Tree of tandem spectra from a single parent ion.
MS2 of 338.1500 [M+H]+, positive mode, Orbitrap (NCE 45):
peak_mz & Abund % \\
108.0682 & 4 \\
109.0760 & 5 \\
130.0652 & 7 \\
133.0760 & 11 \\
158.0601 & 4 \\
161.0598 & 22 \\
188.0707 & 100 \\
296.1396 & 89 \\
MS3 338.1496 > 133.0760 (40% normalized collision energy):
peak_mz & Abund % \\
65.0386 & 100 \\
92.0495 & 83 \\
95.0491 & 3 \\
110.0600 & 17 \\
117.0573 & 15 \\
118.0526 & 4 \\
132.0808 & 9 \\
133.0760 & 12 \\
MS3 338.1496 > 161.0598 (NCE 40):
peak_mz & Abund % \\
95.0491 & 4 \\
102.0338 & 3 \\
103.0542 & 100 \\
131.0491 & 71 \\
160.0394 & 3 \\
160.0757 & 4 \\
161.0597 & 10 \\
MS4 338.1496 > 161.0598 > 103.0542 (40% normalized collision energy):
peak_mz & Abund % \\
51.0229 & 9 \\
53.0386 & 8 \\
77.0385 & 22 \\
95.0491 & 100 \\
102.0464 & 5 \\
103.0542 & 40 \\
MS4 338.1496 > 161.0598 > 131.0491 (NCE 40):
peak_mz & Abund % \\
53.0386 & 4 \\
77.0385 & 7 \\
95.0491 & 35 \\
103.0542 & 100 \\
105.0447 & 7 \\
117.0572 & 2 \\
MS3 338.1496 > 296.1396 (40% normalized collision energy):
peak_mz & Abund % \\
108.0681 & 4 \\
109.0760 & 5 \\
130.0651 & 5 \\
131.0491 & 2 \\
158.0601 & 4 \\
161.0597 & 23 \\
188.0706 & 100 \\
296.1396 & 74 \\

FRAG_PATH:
C19H20N3O3+ -(C11H11NO3)-> C8H9N2+
C19H20N3O3+ -(C9H11N3O)-> C10H9O2+ -(C2H2O2)-> C8H7+
C19H20N3O3+ -(C9H11N3O)-> C10H9O2+ -(CH2O)-> C9H7O+
C19H20N3O3+ -(C2H2O)-> C17H18N3O2+
Q: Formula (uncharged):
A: C19H19N3O3
Q: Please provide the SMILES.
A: CC(=O)N1N=C(c2ccc(N)cc2)c2cc3c(cc2CC1C)OCO3
Q: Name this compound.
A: Talampanel
